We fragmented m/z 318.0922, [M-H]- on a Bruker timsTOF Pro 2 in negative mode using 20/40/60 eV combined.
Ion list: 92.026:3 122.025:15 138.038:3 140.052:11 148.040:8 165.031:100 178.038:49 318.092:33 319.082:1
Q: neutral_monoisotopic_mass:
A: 319.0991
Q: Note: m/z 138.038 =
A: C7H8NS-
Q: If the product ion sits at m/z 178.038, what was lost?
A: C7H10NS
Q: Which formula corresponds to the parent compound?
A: C15H17N3O3S
Q: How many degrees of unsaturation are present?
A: 9
Q: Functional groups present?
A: amide, nitro, benzene ring, thiazole
Q: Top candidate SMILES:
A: CCc1nc(CCNC(=O)c2ccc([N+](=O)[O-])cc2)sc1C
